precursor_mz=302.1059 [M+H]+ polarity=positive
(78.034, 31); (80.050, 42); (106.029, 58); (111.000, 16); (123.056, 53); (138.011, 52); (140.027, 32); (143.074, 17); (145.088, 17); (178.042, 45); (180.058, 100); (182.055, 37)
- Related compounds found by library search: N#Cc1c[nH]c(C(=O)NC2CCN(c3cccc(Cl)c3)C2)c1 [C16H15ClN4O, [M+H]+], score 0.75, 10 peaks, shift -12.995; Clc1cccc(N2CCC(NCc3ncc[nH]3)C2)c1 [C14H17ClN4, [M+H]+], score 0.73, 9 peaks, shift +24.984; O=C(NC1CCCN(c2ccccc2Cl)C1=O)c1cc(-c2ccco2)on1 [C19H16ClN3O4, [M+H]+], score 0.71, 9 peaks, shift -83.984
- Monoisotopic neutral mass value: 301.0982
- Possible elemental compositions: C16H16ClN3O (+1.4 ppm), C14H20FNOS2 (+5.3 ppm), C19H12FN3 (-9.6 ppm); 39 CHNOPSFCl formulas within 10 ppm
- Which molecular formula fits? C16H16ClN3O
- Annotate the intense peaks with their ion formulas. 180.058 C10H11ClN+; 178.042 C10H9ClN+; 138.011 C7H5ClN+; 123.056 C6H7N2O+; 106.029 C6H4NO+
- Double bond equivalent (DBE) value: 10
- Which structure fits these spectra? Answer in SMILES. O=C(NC1CCN(c2ccc(Cl)cc2)C1)c1ccncc1
- Which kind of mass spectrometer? Bruker timsTOF Pro 2
- Collision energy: 40 eV
- CCS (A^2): 172.2
